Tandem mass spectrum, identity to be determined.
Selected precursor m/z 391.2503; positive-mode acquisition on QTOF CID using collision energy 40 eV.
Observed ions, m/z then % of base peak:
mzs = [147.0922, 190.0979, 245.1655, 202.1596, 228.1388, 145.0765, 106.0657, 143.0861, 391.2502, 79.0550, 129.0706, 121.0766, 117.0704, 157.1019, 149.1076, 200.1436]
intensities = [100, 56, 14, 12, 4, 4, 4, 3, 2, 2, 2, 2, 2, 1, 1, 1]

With [M+H]+ as the ion type, we get M = 391.2503 - 1.0073 = 390.2430.
Even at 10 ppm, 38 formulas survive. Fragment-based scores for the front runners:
C21H31FN4O2 -0.2 ppm, 99%
C24H30N4O +2.7 ppm, 99%
C14H28F2N10O +3.7 ppm, 94%
C21H34N4OS -5.9 ppm, 99%
Rather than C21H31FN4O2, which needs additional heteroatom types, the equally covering C24H30N4O is selected (+2.7 ppm, RDBE 12).
Top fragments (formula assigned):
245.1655 C15H21N2O+, loss of C9H10N2
228.1388 C15H18NO+, loss of C9H13N3
202.1596 C14H20N+, loss of C10H11N3O
190.0979 C10H12N3O+, loss of C14H19N
147.0922 C9H11N2+, loss of C15H20N2O
145.0765 C9H9N2+, loss of C15H22N2O
106.0657 C7H8N+, loss of C17H23N3O
Here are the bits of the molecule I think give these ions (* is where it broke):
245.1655 *NC(=O)N1CCC2(CCc3ccccc3C2)CC1
228.1388 *C(=O)N1CCC2(CCc3ccccc3C2)CC1
202.1596 *N1CCC2(CCc3ccccc3C2)CC1
190.0979 *C(=O)NC1CCCc2nc(C)ncc21
These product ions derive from c1(C)ncc2c(n1)CCCC2NC(=O)N1CCC2(CCc3ccccc3C2)CC1, molecular formula C24H30N4O.
